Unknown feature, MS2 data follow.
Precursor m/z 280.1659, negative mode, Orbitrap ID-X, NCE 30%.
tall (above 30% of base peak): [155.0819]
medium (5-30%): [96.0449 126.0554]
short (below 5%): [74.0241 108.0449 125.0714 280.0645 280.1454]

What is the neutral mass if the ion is [M-H]-? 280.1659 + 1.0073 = 281.1732 Da.
Mass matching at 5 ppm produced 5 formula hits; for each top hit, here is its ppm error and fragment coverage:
C9H24ClN7O +0.3 ppm, 0%
C8H24N7O2P +0.9 ppm, 98%
C12H25F2N3S -2.0 ppm, 0%
C14H23N3O3 -2.7 ppm, 100%
C14H26ClF2N +3.5 ppm, 0%
The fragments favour C14H23N3O3 (-2.7 ppm; RDBE 5).
The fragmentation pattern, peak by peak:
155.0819 C7H11N2O2-, loss of C7H11NO
126.0554 C6H8NO2-, loss of C8H14N2O
108.0449 C6H6NO-, loss of C8H16N2O2
96.0449 C5H6NO-, loss of C9H16N2O2
Match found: C14H23N3O3 / O=C1COC2(CCN(C(=O)NC3CCCCC3)CC2)N1
